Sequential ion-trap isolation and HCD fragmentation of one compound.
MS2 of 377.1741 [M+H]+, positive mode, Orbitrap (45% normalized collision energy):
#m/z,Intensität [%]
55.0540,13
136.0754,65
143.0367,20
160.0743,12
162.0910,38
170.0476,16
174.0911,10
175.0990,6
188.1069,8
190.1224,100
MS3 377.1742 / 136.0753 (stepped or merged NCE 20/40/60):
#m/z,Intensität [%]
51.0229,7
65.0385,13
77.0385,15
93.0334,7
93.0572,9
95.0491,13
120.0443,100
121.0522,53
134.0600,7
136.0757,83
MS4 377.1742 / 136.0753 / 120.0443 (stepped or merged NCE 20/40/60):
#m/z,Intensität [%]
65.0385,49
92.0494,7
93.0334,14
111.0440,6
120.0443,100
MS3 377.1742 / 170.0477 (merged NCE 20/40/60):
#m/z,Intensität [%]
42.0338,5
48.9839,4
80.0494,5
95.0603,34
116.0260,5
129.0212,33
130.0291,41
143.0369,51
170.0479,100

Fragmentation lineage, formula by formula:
C19H26ClN4O2+, minus C11H16ClN3O gives C8H10NO+, minus CH4 gives C7H6NO+
C19H26ClN4O2+, minus C12H17NO2 gives C7H9ClN3+
Q: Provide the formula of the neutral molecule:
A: C19H25ClN4O2
Q: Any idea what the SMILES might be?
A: COc1ccccc1N1CCC(NC(=O)Cn2nc(C)c(Cl)c2C)CC1
